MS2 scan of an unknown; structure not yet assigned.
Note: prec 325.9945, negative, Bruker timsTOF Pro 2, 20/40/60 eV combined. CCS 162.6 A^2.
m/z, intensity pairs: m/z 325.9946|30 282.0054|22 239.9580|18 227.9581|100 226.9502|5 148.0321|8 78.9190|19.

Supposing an [M-H]- ion, M works out to 325.9945 + 1.0073 = 327.0018 Da.
Elemental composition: C12H11BrFN3O2, -0.3 ppm, RDBE 8.
Going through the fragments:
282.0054 C11H10BrFN3-, loss of CO2
239.9580 C8H4BrFN3-, loss of C4H6O2
227.9581 C7H4BrFN3-, loss of C5H6O2
148.0321 C7H3FN3-, loss of C5H7BrO2
78.9190 Br-, loss of C12H10FN3O2; bromide
Rough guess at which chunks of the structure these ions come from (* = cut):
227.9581 *Nc1nc2cc(Br)c(F)cc2[nH]1
148.0321 *Nc1nc2cc(*)c(F)cc2[nH]1
The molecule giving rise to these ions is O=C(CC1COC1)Nc1nc2cc(Br)c(F)cc2[nH]1 (C12H11BrFN3O2).
